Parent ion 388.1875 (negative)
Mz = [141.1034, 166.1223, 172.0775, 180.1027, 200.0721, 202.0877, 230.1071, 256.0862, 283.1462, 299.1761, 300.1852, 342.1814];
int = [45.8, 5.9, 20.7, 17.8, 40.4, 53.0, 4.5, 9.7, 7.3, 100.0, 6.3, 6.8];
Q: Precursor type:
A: [M+HCOO]-
Q: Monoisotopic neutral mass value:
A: 343.1896
Q: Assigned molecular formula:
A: C19H25N3O3
Q: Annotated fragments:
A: 299.1761 C18H23N2O2-, 202.0877 C12H12NO2-, 200.0721 C12H10NO2-, 172.0775 C11H10NO-, 141.1034 C7H13N2O-
Q: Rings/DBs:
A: 9
Q: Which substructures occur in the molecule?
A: amide; lactam; benzene ring
Q: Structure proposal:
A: NC(=O)CN(C(=O)C1CC(=O)N(Cc2ccccc2)C1)C1CCCC1
Q: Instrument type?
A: Bruker timsTOF Pro 2
Q: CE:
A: 40 eV
Q: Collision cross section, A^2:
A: 197.2
